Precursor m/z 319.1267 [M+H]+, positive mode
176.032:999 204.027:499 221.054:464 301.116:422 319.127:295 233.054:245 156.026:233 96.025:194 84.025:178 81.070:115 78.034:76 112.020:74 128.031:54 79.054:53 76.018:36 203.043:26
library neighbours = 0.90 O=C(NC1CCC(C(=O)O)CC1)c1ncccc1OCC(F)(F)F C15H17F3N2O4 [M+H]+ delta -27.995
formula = C14H17F3N2O3
precursor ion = C14H18F3N2O3+
fragments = 301.116 C14H16F3N2O2+; 233.054 C9H8F3N2O2+; 221.054 C8H8F3N2O2+; 204.027 C8H5F3NO2+; 176.032 C7H5F3NO+
smiles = O=C(NCC1CCCC1O)c1ncccc1OCC(F)(F)F
name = N-{[(1R,2S)-2-hydroxycyclopentyl]methyl}-3-(2,2,2-trifluoroethoxy)pyridine-2-carboxamide
instrument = Bruker timsTOF Pro 2
collision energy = stepped 20/40/60 eV
ccs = 163.4
